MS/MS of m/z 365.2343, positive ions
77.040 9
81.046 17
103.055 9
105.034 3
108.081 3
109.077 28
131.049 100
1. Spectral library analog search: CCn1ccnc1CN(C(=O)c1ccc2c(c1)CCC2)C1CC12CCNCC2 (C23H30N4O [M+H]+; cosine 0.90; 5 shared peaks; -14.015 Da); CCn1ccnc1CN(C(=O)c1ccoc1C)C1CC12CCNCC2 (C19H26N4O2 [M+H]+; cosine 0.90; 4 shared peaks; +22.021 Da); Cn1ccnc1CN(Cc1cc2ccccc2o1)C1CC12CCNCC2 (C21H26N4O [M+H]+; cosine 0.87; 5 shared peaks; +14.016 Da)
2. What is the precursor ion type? [M+H]+
3. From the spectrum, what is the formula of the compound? C22H28N4O
4. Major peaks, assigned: 131.049 C9H7O+; 109.077 C6H9N2+; 81.046 C4H5N2+
5. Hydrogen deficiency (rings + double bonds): 11
6. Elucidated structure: c1ccc2oc(CN(Cc3nccn3CC)C3CC34CCNCC4)cc2c1
7. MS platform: Bruker timsTOF Pro 2
8. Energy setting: 60 eV
9. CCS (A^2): 187.6
